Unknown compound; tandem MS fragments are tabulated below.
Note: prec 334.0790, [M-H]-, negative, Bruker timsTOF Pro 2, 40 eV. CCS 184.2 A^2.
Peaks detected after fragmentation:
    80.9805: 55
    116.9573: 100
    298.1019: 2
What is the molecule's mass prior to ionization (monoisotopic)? 335.0859
Identify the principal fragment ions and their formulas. 116.9573 C4H2ClS-; 80.9805 C4HS-
So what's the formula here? C16H18ClN3OS
RDB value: 9
Which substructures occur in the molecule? amide, pyridine, piperidine, thiophene, aryl chloride
What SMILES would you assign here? O=C(NCC1CCN(c2ccncc2)CC1)c1ccc(Cl)s1
